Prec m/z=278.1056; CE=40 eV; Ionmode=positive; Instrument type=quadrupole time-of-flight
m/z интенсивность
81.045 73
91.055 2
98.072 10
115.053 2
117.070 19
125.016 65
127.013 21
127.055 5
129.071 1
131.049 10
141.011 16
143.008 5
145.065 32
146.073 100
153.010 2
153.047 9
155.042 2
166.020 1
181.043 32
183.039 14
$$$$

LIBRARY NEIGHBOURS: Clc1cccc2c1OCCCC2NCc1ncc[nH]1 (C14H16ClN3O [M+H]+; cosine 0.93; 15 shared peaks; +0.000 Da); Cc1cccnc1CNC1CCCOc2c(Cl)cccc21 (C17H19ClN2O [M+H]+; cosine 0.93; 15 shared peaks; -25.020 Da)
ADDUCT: [M+H]+
NEUTRAL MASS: 277.0982
FORMULA: C14H16ClN3O
SMILES: Clc1ccc2c(c1)OCCCC2NCc1ncc[nH]1
